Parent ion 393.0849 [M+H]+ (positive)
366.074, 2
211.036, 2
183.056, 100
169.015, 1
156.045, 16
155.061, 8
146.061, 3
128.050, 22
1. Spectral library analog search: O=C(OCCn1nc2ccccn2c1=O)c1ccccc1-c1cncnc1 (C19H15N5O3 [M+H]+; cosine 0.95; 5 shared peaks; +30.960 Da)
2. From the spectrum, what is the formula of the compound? C20H16N4OS2
3. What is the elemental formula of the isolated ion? C20H17N4OS2+
4. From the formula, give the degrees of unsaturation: 15
5. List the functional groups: amide; benzene ring; thiophene; thiazole; pyrimidine
6. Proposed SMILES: n1cncc(-c2ccccc2C(=O)Nc2nc(-c3ccc(C)s3)c(C)s2)c1
7. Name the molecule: N-[5-methyl-4-(5-methylthiophen-2-yl)-1,3-thiazol-2-yl]-2-(pyrimidin-5-yl)benzamide
8. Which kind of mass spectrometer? Bruker timsTOF Pro 2
9. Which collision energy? 40 eV
10. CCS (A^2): 193.1
